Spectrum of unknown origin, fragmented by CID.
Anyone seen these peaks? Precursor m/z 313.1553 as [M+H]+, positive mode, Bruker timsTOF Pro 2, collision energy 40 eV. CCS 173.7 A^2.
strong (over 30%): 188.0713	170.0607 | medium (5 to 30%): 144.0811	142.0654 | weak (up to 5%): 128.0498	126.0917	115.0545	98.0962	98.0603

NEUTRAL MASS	312.1474
PRECURSOR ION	C18H21N2O3+
FRAGMENTS	188.0713 C11H10NO2+; 170.0607 C11H8NO+; 144.0811 C10H10N+; 142.0654 C10H8N+; 126.0917 C7H12NO+
FORMULA	C18H20N2O3
RDBE	10
GROUPS	ester; lactam; benzene ring; pyridine
SMILES	CCN1CC(COC(=O)c2ccc3nc(C)ccc3c2)CC1=O
NAME	(1-ethyl-5-oxopyrrolidin-3-yl)methyl 2-methylquinoline-6-carboxylate
